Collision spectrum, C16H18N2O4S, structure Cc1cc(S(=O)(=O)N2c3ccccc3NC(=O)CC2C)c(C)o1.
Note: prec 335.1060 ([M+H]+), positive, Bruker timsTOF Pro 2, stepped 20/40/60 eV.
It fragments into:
over 30%: m/z 119.0615 176.0951 161.0713
5 to 30%: m/z 159.0922 133.0770
up to 5%: m/z 108.0686 92.0512 158.0838 134.0914 131.0601 95.0490
